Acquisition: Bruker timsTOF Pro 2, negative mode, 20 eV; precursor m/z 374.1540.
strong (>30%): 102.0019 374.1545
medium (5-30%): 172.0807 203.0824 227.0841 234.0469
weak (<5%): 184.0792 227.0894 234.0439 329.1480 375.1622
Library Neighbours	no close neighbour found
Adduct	[M-H]-
Candidate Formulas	C19H25N3O3S (-1.0 ppm), C11H27ClFN7O2S (-1.8 ppm), C10H26ClN7O6 (-5.4 ppm), C18H30ClNO3S (-5.9 ppm), C10H30N7O2PS2 (-7.3 ppm); 83 CHNOPSFCl formulas within 10 ppm
Formula	C19H25N3O3S
Fragments	234.0469 C11H10N2O2S-, 203.0824 C11H11N2O2-, 184.0792 C9H14NOS-, 172.0807 C8H14NOS-, 102.0019 C3H4NOS-
Smiles	CCOc1ccccc1-c1noc(CSCC(=O)NC2CCCCC2)n1
